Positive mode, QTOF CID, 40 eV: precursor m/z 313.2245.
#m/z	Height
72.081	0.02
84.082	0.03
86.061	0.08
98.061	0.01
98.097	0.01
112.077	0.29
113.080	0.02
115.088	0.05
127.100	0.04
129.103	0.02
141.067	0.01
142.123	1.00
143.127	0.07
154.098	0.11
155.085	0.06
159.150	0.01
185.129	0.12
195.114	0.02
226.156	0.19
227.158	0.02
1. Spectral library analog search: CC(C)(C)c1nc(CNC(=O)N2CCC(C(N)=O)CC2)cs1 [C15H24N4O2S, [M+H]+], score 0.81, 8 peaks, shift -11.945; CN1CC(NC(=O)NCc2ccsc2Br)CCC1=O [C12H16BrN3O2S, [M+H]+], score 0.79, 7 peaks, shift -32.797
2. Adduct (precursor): [M+H]+
3. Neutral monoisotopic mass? 312.2161
4. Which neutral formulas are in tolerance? C15H28N4O3 (+3.5 ppm), C13H30F2N4S (+4.2 ppm), C15H28F4N2 (-5.2 ppm), C10H29ClN8O (+6.2 ppm), C15H31ClF2N2 (+9.1 ppm); 10 CHNOPSFCl formulas within 10 ppm
5. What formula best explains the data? C15H28N4O3
6. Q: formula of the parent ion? C15H29N4O3+
7. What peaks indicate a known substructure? 84.082 = tetrahydropyridinium (piperidine type)
8. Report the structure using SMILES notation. CN1CC(NC(=O)NC(C)(C)CN2CCOCC2)CCC1=O
